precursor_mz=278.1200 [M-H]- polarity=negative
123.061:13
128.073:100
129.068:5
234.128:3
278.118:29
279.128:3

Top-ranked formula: C15H18FNO3. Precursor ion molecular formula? C15H17FNO3-. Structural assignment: CC(C(=O)N1CCCC(C(=O)O)C1)c1cccc(F)c1. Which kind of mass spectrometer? Bruker timsTOF Pro 2. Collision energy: stepped 20/40/60 eV. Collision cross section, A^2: 174.8.
